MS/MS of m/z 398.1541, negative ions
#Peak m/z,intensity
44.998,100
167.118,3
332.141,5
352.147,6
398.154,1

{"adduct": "[M+HCOO]-", "candidate_formulas": "C17H21F2N3O3 (+2.3 ppm), C22H24ClNO (+3.6 ppm), C21H24NO2P (+4.1 ppm), C12H22ClF2N7O (+4.7 ppm); 27 CHNOPSFCl formulas within 5 ppm", "formula": "C17H21F2N3O3", "precursor_ion": "C18H22F2N3O5-", "fragments": "352.147 C17H20F2N3O3-; 332.141 C17H19FN3O3-; 167.118 C9H15N2O-", "neutral_losses": "CH2O2 (formic acid from the adduct) to 352.147", "smiles": "O=C(NC1CC1)C1CCCN(C(=O)c2cccnc2OCC(F)F)C1", "instrument": "Orbitrap ID-X", "collision_energy": "merged NCE 15/20/60"}
